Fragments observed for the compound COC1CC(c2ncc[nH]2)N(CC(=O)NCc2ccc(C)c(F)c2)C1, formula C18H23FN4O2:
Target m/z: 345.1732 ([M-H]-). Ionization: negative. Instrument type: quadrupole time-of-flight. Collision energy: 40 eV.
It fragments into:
(105.046,13) (C6H5N2-)
(106.054,15) (C6H6N2-)
(107.061,29) (C6H7N2-)
(109.046,84) (C7H6F-)
(117.046,100) (C7H5N2-)
(119.061,31) (C7H7N2-)
(121.077,20) (C7H9N2-)
(133.065,64) (C9H9O-)
(146.072,17) (C8H8N3-)
(148.088,31) (C8H10N3-)
(180.083,24) (C10H11FNO-)
(195.094,78) (C10H12FN2O-)
